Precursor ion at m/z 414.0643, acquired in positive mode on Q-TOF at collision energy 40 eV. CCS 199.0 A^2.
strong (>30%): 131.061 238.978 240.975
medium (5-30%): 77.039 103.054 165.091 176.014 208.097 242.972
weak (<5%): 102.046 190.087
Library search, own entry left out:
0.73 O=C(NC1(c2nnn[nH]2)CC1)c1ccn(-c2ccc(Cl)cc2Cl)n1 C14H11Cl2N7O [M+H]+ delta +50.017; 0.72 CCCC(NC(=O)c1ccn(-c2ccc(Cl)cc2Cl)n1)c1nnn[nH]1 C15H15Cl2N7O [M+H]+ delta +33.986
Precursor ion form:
[M+H]+
Suggest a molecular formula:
C18H13Cl2N7O
What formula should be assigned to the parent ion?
C18H14Cl2N7O+
Characteristic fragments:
77.039 = phenyl
2D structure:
c1ccc(C(NC(=O)c2ccn(-c3ccc(Cl)cc3Cl)n2)c2nn[nH]n2)cc1
